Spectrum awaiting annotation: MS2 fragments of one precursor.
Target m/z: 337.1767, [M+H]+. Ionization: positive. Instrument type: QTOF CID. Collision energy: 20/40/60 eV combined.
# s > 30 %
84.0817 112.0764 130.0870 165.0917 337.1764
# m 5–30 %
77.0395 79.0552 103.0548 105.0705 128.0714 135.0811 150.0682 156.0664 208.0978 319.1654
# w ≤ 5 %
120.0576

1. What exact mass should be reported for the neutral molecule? 336.1685
2. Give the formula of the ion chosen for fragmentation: C17H25N2O5+
3. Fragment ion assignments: 165.0917 C10H13O2+; 130.0870 C6H12NO2+; 84.0817 C5H10N+
4. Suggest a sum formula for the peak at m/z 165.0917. C10H13O2+
5. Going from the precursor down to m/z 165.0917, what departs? C7H12N2O3
6. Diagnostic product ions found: 84.0817 = tetrahydropyridinium (piperidine type)
7. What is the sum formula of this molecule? C17H24N2O5
8. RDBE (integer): 7
9. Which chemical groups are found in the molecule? carboxylic acid, methoxy, urea, benzene ring, piperidine
10. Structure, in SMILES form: C1C(C(=O)O)CCCN1C(=O)NCCc1ccc(OC)cc1OC
11. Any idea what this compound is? 1-{[2-(2,4-dimethoxyphenyl)ethyl]carbamoyl}piperidine-3-carboxylic acid
